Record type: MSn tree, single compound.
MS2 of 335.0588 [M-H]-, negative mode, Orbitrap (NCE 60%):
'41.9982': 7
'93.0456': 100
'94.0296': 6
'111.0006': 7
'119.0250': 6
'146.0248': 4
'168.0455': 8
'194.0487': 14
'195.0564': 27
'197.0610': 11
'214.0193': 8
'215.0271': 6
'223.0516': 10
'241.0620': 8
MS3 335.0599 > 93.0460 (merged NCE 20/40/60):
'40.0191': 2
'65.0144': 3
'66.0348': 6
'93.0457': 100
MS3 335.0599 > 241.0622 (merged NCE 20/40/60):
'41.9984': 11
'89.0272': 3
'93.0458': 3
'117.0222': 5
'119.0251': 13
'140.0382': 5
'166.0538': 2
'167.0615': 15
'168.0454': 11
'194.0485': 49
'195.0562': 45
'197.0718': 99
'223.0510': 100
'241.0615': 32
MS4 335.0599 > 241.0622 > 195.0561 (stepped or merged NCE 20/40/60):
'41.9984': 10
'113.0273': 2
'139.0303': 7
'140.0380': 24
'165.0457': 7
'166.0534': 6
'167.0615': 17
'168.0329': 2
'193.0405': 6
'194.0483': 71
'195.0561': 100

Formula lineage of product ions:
C19H12ClN2O2- -(C14H7ClO2)-> C5H5N2-
Formula: C19H13ClN2O2. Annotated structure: O=C(Nc1ccncc1)c1ccccc1C(=O)c1ccc(Cl)cc1.
